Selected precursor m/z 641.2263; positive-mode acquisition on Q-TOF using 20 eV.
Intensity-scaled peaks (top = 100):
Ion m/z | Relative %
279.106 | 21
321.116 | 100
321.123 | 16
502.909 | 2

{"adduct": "[2M+H]+", "formula": "C12H15F3N4O3", "smiles": "Cc1nc(CN(C)C(=O)C2CC(=O)N(CC(F)(F)F)C2)no1"}
